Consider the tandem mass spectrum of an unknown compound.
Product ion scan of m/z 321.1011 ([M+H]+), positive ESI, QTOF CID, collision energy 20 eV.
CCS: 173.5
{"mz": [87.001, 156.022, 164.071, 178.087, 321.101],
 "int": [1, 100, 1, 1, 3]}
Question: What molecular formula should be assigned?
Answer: C16H17ClN2O3
Question: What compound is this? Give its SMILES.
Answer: n1cc(CN2CC(CO)Oc3ccccc32)cc(Cl)c1OC
Question: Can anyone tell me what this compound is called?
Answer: {4-[(5-chloro-6-methoxypyridin-3-yl)methyl]-3,4-dihydro-2H-1,4-benzoxazin-2-yl}methanol
